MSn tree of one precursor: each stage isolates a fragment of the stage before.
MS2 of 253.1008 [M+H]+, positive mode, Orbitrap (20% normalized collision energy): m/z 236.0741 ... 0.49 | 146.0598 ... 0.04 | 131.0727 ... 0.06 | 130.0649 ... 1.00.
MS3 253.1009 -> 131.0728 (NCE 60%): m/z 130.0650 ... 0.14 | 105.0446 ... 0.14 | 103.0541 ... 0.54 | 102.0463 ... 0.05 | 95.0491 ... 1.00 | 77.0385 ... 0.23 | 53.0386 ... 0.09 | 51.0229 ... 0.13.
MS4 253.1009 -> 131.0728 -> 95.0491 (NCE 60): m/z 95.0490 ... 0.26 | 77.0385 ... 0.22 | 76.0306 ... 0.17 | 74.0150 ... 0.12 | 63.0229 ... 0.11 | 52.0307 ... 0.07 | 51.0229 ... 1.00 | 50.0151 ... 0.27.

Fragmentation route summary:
C12H17N2O2S+ -(C3H8NO2S)-> C9H9N+
1. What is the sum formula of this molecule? C12H16N2O2S
2. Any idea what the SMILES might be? NC1c2ccccc2CC1NS(=O)(=O)C1CC1
